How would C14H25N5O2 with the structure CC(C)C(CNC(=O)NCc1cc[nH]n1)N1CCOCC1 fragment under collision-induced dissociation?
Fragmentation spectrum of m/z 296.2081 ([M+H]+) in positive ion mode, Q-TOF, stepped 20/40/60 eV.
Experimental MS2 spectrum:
296.208 33 C14H26N5O2+
209.140 27 C10H17N4O+
199.145 100 C10H19N2O2+
173.165 6 C9H21N2O+
156.138 3 C9H18NO+
124.051 7 C5H6N3O+
100.076 8 C5H10NO+
98.071 15 C4H8N3+
88.076 18 C4H10NO+
81.045 70 C4H5N2+
70.065 4 C4H8N+
70.029 2 C3H4NO+
Ion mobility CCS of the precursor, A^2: 169.3
